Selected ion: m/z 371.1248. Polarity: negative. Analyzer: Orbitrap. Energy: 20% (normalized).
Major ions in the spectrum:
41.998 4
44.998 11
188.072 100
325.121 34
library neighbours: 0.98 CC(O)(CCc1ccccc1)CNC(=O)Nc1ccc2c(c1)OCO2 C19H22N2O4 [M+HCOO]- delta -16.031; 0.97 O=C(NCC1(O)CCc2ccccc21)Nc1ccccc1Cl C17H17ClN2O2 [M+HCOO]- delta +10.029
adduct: [M+HCOO]-
formula: C18H18N2O4
fragments: 325.121 C18H17N2O4-, 188.072 C11H10NO2-, 44.998 CHO2-, 41.998 CNO-
neutral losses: CH2O2 (formic acid from the adduct) to 325.121
diagnostic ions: 41.998 = cyanate
rdbe: 11
smiles: O=C(NCC1(O)CCc2ccccc21)Nc1ccc2c(c1)OCO2
